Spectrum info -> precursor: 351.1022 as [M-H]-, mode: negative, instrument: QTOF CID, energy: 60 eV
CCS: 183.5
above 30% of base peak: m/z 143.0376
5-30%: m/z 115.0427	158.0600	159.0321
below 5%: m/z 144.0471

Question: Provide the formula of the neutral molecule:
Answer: C16H20N2O5S
Question: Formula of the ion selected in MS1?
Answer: C16H19N2O5S-
Question: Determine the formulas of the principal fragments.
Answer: 158.0600 C10H8NO-; 115.0427 C8H5N-
Question: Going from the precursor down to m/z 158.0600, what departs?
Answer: C6H11NO4S
Question: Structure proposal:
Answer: C(C)(CC)N(CC(=O)O)S(=O)(=O)c1ccc(OC)c2cccnc12
